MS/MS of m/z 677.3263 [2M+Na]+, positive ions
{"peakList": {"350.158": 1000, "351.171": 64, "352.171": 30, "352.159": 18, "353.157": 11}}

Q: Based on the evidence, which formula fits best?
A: C17H21N5O2
Q: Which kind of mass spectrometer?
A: Bruker timsTOF Pro 2
Q: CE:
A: 20 eV
Q: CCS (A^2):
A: 257.4
